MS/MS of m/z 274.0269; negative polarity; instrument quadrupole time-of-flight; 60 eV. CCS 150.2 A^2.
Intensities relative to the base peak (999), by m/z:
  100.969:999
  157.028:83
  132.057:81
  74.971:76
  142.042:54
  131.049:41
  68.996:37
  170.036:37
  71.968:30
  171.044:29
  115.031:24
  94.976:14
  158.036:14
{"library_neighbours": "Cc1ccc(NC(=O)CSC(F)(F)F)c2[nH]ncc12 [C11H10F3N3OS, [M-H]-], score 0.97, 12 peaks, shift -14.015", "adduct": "[M-H]-", "neutral_mass": "275.0340", "formula": "C10H8F3N3OS", "fragments": "132.057 C7H6N3-; 100.969 CF3S-; 74.971 C2FS-; 68.996 CF3-", "smiles": "O=C(CSC(F)(F)F)Nc1cccc2cn[nH]c12", "name": "N-(1H-indazol-7-yl)-2-[(trifluoromethyl)sulfanyl]acetamide"}
